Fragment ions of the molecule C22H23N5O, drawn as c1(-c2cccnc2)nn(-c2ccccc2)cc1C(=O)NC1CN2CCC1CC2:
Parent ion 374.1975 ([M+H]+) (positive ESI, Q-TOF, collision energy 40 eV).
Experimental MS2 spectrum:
248.082 100 C15H10N3O+
374.197 52 C22H24N5O+
110.096 27 C7H12N+
265.109 15 C15H13N4O+
250.096 9 C15H12N3O+
247.099 8 C15H11N4+
82.066 8 C5H8N+
81.070 5 C6H9+
